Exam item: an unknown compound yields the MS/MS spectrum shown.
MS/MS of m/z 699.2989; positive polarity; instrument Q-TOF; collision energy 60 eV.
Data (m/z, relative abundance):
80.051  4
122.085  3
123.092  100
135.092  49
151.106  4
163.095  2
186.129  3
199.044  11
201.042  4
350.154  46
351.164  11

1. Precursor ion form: [2M+H]+
2. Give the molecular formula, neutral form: C17H23N3O3S
3. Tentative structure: CCOc1ccc(S(=O)(=O)NCc2cnn3c2CCCC3)cc1C
